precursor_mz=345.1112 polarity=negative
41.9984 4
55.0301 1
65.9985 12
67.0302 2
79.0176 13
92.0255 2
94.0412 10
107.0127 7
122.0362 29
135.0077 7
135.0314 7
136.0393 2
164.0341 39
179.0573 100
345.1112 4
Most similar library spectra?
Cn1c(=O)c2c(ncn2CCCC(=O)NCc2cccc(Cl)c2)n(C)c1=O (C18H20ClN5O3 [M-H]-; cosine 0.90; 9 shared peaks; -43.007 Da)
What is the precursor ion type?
[M-H]-
What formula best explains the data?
C15H15FN6O3
Top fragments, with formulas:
179.0573 C7H7N4O2-; 164.0341 C6H4N4O2-; 135.0314 C5H3N4O-; 41.9984 CNO-
Key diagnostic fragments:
41.9984 = cyanate
What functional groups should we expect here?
amide, pyridine, imidazole, pyrimidine, aryl fluoride
Elucidated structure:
Cn1c(=O)c2c(ncn2CCC(=O)Nc2ccncc2F)n(C)c1=O
MS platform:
Orbitrap ID-X, MSn scans merged into one pseudo-MS2
Collision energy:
merged NCE 20/30/40/60
